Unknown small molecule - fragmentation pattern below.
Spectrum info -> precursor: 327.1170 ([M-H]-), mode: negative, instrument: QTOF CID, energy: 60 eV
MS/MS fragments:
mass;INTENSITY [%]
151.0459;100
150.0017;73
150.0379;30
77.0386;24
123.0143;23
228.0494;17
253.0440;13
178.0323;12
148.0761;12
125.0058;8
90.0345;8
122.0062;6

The [M-H]- assignment implies a neutral mass of 327.1170 + 1.0073 = 328.1243 Da.
Accurate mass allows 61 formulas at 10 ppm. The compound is C18H20N2O2S (-0.8 ppm, 10 rings plus double bonds).
How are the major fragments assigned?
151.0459 C8H9NS-, loss of C10H10NO2
150.0379 C8H8NS-, loss of C10H11NO2
150.0017 C7H4NOS-, loss of C11H15NO
123.0143 C6H5NS-, loss of C12H14NO2
77.0386 C6H5-, loss of C12H14N2O2S
The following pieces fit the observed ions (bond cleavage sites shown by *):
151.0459 *Nc1sc2c(c1*)CCCC2
150.0379 *Nc1sc2c(c1*)CCCC2
77.0386 *c1ccccc1
This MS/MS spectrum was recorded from c1cccc(C(=O)Nc2sc3c(c2C(=O)NCC)CCCC3)c1, which has the formula C18H20N2O2S.
